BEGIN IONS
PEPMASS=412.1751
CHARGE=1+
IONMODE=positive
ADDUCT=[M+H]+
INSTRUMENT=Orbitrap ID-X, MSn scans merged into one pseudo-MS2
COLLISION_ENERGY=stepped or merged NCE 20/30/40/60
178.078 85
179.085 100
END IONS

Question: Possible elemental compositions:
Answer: C11H25F4N7O3S (+0.6 ppm), C23H25NO6 (-0.9 ppm), C14H27F2N7OS2 (-2.0 ppm); 59 CHNOPSFCl formulas within 5 ppm
Question: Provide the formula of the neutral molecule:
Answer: C23H25NO6
Question: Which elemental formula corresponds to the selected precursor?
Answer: C23H26NO6+
Question: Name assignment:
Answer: Fmoc-Asp(OtBu)-OH
Question: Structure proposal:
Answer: CC(C)(C)OC(=O)CC(NC(=O)OCC1c2ccccc2-c2ccccc21)C(=O)O
